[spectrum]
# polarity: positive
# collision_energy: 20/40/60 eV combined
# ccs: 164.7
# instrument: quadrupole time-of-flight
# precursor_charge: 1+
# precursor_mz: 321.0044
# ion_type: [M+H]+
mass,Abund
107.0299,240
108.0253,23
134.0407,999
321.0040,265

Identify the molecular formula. C14H10BrFN2O
Predicted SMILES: Cc1cc(Br)cn(Cc2ccc(C#N)cc2F)c1=O
